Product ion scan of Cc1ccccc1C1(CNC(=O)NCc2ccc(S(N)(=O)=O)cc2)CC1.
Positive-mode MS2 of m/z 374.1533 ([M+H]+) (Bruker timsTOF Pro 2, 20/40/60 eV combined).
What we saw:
# small peaks
106.0682 / 115.0552 [C9H7+] / 116.0628 [C9H8+] / 120.0820 / 133.0895 [C9H11N+]
# mid-size peaks
91.0547 [C7H7+] / 105.0708 [C8H9+] / 117.0706 [C9H9+] / 130.0783 [C10H10+] / 145.1021 [C11H13+] / 374.1542 [C19H24N3O3S+]
# big peaks
162.1289 [C11H16N+]
